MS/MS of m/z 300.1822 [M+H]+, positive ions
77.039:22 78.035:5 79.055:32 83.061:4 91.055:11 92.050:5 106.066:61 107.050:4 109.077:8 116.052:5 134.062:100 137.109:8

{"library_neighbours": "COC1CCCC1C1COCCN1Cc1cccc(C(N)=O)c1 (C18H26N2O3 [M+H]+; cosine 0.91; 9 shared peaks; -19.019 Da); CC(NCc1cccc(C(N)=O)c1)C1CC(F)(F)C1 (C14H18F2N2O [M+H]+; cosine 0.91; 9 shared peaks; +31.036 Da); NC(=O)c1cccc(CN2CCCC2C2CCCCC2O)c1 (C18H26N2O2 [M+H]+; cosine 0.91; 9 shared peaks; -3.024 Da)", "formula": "C16H21N5O", "precursor_ion": "C16H22N5O+", "rdbe": "9", "groups": "amide; tertiary amine; benzene ring; piperidine", "smiles": "C1CCCN(Cc2cccc(C(N)=O)c2)C1Cn1ccnn1", "instrument": "Bruker timsTOF Pro 2", "collision_energy": "60 eV", "ccs": "163.3"}
